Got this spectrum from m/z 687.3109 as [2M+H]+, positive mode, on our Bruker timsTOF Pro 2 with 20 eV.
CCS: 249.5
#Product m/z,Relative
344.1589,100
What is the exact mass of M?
343.1508
Which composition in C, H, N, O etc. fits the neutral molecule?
C16H20F3N3O2
